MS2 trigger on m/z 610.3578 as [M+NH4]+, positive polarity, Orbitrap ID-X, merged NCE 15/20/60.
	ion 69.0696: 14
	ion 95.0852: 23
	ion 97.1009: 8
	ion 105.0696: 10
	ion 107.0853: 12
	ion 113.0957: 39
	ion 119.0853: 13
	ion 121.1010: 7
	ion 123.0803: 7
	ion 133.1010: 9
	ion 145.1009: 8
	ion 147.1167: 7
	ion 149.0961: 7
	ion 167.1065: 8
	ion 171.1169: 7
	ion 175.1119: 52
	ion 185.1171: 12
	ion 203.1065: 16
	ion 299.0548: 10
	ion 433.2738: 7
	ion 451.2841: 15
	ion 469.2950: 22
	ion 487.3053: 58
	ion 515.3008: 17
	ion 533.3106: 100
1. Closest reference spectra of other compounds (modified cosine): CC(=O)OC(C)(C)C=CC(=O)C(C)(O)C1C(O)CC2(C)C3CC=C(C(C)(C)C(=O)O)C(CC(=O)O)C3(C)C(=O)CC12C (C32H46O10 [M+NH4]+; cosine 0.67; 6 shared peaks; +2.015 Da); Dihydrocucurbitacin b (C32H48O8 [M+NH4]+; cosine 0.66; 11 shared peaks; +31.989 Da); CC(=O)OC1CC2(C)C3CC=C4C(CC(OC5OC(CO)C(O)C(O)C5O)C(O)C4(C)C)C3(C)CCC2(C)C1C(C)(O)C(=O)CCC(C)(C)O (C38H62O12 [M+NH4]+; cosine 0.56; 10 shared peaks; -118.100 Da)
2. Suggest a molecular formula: C32H48O10
3. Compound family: Lipids and lipid-like molecules > Prenol lipids > Triterpenoids
4. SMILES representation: CC(=O)OC(C)(C)CCC(=O)C(C)(O)C1C(O)CC2(C)C3CC=C(C(C)(C)C(=O)O)C(CC(=O)O)C3(C)C(=O)CC12C
5. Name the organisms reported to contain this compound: Trichosanthes cucumeroides
